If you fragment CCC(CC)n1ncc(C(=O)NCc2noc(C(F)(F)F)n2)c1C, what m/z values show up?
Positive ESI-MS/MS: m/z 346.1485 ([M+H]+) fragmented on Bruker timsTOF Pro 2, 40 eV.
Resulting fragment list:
```text
pic 83.0613 / 7 <C4H7N2+>
pic 109.0405 / 100
pic 138.0673 / 5
pic 258.0599 / 3 <C9H7F3N5O+>
pic 276.0714 / 6 <C9H9F3N5O2+>
```
